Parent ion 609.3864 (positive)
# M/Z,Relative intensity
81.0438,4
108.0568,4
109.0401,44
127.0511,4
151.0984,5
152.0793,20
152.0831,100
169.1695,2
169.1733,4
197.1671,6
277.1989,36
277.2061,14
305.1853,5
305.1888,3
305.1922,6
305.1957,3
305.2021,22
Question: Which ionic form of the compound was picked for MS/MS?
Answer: [2M+H]+
Question: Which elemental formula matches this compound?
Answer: C16H24N4O2
Question: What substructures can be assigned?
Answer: amide; lactam; piperazine; imidazole
Question: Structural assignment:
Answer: C1CCC(CC2C(=O)NCCN2C(=O)c2c[nH]c(C)n2)CC1
Question: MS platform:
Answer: Bruker timsTOF Pro 2
Question: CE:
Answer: 60 eV
Question: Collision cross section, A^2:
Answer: 247.7
